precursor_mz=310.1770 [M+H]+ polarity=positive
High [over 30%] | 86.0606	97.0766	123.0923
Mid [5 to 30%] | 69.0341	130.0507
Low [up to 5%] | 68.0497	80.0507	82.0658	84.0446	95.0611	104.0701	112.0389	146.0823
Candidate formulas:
C16H19N7 (-1.5 ppm), C15H23N3O4 (+2.8 ppm), C13H25F2N3OS (+3.5 ppm); 20 CHNOPSFCl formulas within 10 ppm
Which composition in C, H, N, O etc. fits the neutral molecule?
C15H23N3O4
Precursor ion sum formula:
C15H24N3O4+
For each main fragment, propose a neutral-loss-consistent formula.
123.0923 C7H11N2+; 97.0766 C5H9N2+; 86.0606 C4H8NO+
Structure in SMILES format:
OC(=O)CC1COCCN1C(=O)CC(C)n1nc(C)cc1C
Instrument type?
Bruker timsTOF Pro 2
CE:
60 eV
CCS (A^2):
171.9
